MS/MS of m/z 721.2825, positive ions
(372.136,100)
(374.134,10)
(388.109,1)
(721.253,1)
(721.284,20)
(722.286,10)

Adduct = [2M+Na]+
Formula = C17H23N3O3S
Rdbe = 8
Instrument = Bruker timsTOF Pro 2
Collision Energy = 20 eV
Ccs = 262.1
